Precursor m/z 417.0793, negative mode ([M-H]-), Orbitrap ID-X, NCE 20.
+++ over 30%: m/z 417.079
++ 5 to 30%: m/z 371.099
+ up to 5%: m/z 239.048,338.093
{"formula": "C19H19ClN4O3S", "smiles": "CC(NC(=O)c1cn[nH]c1-c1ccc(Cl)cc1)c1cccc(NS(C)(=O)=O)c1"}
